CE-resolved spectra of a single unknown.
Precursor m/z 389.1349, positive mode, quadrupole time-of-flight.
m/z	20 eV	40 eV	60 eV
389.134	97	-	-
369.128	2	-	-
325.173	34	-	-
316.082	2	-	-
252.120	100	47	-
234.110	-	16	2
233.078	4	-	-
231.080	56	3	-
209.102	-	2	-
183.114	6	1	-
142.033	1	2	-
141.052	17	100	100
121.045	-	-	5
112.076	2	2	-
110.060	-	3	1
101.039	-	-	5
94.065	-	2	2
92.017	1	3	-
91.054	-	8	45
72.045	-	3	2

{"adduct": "[M+H]+", "fragments": "141.052 C8H7F2+, 91.054 C7H7+", "formula": "C17H22F2N2O4S", "smiles": "CN(C)C(=O)C1CC2OCCC2N1S(=O)(=O)Cc1ccc(C(F)F)cc1"}
